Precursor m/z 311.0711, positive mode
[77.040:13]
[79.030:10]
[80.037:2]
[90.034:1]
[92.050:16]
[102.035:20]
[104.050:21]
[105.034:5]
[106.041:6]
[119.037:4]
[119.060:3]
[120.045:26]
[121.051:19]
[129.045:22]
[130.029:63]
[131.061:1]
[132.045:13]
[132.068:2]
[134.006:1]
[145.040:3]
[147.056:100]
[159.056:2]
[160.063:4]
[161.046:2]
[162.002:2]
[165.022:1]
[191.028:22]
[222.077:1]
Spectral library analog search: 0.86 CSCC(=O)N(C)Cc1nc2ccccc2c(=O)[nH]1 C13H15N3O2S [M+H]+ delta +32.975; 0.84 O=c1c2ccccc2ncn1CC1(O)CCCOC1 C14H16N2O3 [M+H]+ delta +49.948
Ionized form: [M+H]+
Formula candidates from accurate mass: C14H10N6OS (+0.5 ppm), C10H15FN2O6S (+1.1 ppm), C13H20ClFOS2 (+3.3 ppm); 76 CHNOPSFCl formulas within 10 ppm
Which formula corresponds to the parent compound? C14H10N6OS
Major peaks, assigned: 147.056 C8H7N2O+, 130.029 C8H4NO+, 129.045 C8H5N2+
Tentative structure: O=c1[nH]c(CSc2nc3ncccn3n2)nc2ccccc12
Which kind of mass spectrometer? Bruker timsTOF Pro 2
Energy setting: 60 eV
Collision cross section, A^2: 166.0
